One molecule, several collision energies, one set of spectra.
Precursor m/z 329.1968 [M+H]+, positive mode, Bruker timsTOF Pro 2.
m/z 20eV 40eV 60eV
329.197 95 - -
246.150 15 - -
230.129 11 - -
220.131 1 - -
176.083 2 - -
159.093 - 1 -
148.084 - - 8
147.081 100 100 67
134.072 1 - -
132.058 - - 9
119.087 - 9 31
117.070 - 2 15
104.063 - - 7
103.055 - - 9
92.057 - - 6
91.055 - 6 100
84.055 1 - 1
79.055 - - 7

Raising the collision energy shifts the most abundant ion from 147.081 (C10H11O+) to 91.055 (C7H7+).
fragments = 246.150 C15H20NO2+, 147.081 C10H11O+, 119.087 C9H11+, 117.070 C9H9+, 91.055 C7H7+
formula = C18H24N4O2
smiles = COC1CC(c2nncn2C)N(C(=O)c2ccc(C(C)C)cc2)C1
name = 3-[(2S,4R)-4-methoxy-1-[4-(propan-2-yl)benzoyl]pyrrolidin-2-yl]-4-methyl-4H-1,2,4-triazole
